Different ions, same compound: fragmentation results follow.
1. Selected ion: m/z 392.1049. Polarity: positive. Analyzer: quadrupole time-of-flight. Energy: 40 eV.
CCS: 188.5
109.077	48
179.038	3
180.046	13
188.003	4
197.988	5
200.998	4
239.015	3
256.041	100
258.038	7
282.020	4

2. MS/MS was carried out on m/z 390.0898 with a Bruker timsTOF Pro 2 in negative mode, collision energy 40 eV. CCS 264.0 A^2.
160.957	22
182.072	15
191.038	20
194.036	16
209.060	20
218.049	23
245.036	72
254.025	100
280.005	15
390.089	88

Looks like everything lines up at 391.0976 from 392.1049 as [M+H]+, 391.0971 from 390.0898 as [M-H]- neutral.
- Empirical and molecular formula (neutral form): C18H19Cl2N5O
- Which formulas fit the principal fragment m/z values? from the [M+H]+ precursor, 282.020 C12H10Cl2N3O+, 256.041 C11H12Cl2N3+, 239.015 C11H9Cl2N2+, 109.077 C6H9N2+
- Inferred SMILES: c1cc(-n2nc(C)c(C)c2NC(=O)C(C)c2cnn(C)c2)cc(Cl)c1Cl
- Putative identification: N-[1-(3,4-dichlorophenyl)-3,4-dimethyl-1H-pyrazol-5-yl]-2-(1-methyl-1H-pyrazol-4-yl)propanamide
